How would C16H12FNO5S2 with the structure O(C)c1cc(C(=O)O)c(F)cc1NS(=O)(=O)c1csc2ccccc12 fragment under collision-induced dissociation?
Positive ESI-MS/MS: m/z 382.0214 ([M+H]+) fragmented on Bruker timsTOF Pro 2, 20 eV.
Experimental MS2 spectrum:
1) peak 141.0589 7
2) peak 168.0461 100
3) peak 185.0488 32
4) peak 196.9729 15
5) peak 382.0219 17
